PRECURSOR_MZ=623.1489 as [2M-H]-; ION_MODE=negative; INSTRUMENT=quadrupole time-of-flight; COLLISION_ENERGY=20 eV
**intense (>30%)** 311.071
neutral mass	312.0780
formula	C13H16N2O5S
